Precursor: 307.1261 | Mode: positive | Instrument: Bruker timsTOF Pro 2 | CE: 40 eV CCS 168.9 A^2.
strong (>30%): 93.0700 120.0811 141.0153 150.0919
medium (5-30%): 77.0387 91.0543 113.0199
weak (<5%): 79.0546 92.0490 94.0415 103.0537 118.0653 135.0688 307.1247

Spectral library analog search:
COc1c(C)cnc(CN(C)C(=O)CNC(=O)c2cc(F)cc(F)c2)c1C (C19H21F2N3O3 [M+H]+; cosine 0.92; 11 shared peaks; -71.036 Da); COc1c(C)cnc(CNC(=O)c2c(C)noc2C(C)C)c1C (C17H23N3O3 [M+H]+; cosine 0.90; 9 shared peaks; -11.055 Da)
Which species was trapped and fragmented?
[M+H]+
Candidate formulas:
C7H18F3N6O2P (+2.4 ppm), C16H16F2N2O2 (+2.7 ppm), C8H20F2N4O4S (+4.9 ppm), C9H13F3N8O (+7.8 ppm), C9H21F3N4S2 (+9.3 ppm); 40 CHNOPSFCl formulas within 10 ppm
Give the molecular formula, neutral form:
C16H16F2N2O2
Major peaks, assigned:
150.0919 C9H12NO+; 141.0153 C7H3F2O+; 120.0811 C8H10N+; 113.0199 C6H3F2+; 91.0543 C7H7+; 77.0387 C6H5+
Give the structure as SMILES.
COc1c(C)cnc(CNC(=O)c2ccc(F)cc2F)c1C
